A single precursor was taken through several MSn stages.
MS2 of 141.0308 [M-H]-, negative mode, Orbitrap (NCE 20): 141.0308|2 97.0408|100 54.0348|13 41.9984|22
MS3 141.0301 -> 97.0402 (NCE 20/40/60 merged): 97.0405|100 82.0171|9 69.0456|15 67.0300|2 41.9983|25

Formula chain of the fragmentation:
C5H5N2O3- -(CO2)-> C4H5N2O-
What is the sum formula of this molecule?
C5H6N2O3
What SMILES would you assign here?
Cn1c(C(=O)O)c[nH]c1=O
